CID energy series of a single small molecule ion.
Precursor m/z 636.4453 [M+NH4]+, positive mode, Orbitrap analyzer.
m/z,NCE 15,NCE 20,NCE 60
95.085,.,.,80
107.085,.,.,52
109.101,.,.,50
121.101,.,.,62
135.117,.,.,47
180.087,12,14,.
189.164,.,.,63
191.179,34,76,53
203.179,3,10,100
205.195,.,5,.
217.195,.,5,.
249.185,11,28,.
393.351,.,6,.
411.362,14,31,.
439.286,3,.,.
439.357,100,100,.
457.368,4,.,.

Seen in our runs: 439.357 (C30H47O2+) tops the low-energy scan, 203.179 (C15H23+) tops the high-energy scan.
Q: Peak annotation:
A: 439.357 C30H47O2+; 411.362 C29H47O+; 249.185 C16H25O2+; 203.179 C15H23+; 191.179 C14H23+; 189.164 C14H21+; 135.117 C10H15+; 121.101 C9H13+
Q: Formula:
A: C36H58O8
Q: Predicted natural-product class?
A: Terpenoids; Triterpenoids; Oleanane triterpenoids
Q: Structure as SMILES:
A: CC1(C)CCC2(C(=O)OC3OC(CO)C(O)C(O)C3O)CCC3(C)C(=CCC4C5(C)CCC(O)C(C)(C)C5CCC43C)C2C1
